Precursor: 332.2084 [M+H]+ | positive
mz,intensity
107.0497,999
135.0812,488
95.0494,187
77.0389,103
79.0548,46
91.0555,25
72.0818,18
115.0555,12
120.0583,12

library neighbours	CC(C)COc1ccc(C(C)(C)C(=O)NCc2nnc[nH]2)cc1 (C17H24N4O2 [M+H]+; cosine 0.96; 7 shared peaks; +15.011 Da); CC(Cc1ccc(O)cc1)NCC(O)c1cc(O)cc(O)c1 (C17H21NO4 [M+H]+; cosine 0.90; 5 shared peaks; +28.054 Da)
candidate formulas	C17H25N5O2 (+0.9 ppm), C12H28F3N5S (-1.9 ppm), C15H24F3N5 (+8.3 ppm); 16 CHNOPSFCl formulas within 10 ppm
formula	C17H25N5O2
precursor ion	C17H26N5O2+
fragments	135.0812 C9H11O+, 107.0497 C7H7O+, 95.0494 C6H7O+
diagnostic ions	77.0389 = phenyl
smiles	CC(C)COc1ccc(C(C)(C)C(=O)N(C)Cc2nnn[nH]2)cc1
name	N,2-dimethyl-2-[4-(2-methylpropoxy)phenyl]-N-[(1H-1,2,3,4-tetrazol-5-yl)methyl]propanamide
instrument	Bruker timsTOF Pro 2
collision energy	60 eV
ccs	187.6
